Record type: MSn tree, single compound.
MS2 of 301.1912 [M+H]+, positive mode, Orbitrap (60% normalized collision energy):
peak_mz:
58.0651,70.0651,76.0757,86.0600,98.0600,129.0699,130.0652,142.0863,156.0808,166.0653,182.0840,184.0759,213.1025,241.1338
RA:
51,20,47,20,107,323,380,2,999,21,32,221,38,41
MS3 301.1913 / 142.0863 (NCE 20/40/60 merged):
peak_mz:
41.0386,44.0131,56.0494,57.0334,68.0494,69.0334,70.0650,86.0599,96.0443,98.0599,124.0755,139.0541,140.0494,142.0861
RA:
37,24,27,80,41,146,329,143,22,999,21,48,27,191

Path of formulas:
C18H25N2O2+, minus C11H13N gives C7H12NO2+
1. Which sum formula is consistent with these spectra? C18H24N2O2
2. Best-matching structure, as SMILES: c1ccc2c(C3CCC(=O)N3CCCOC(C)C)c[nH]c2c1
